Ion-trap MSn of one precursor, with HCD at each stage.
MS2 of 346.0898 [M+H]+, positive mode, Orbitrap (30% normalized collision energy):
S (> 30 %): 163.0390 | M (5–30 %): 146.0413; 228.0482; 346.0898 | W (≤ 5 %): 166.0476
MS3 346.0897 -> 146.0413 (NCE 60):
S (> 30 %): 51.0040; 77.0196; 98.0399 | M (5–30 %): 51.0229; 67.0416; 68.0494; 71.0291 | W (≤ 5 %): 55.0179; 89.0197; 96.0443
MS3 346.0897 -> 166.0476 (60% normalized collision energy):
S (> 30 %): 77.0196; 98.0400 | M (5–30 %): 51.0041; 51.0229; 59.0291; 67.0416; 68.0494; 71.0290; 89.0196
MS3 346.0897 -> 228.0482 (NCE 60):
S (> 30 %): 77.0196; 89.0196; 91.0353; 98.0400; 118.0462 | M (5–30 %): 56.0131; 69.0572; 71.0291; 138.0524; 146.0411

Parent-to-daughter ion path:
C15H15F3NO5+ -(C9H9FO4)-> C6H6F2NO+
C15H15F3NO5+ -(C9H8O4)-> C6H7F3NO+
- From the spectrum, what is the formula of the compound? C15H14F3NO5
- Compound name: 1-(2,3-dihydro-1,4-benzodioxine-6-carbonyl)-3-(trifluoromethyl)pyrrolidine-3-carboxylic acid
- Which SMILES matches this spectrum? O=C(c1ccc2c(c1)OCCO2)N1CCC(C(=O)O)(C(F)(F)F)C1
